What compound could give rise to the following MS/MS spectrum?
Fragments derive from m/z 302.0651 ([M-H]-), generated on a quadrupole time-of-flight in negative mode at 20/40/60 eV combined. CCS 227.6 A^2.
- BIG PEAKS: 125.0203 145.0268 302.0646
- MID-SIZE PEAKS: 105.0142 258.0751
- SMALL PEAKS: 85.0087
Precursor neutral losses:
CO2 (carbon dioxide) to 258.0751
Give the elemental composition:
C13H12F3NO4
Compound:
4-[3-(difluoromethyl)-2-fluorobenzoyl]morpholine-2-carboxylic acid
Inferred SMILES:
O=C(O)C1CN(C(=O)c2cccc(C(F)F)c2F)CCO1
